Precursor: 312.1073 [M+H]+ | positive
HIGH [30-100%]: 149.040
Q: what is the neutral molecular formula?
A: C15H18FNO3S
Q: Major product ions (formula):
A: 149.040 C9H6FO+
Q: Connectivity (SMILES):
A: O=S1(=O)CCN(Cc2cc3cc(F)ccc3o2)CC1(C)C
Q: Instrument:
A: Bruker timsTOF Pro 2
Q: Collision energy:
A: 20 eV
Q: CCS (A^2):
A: 172.6
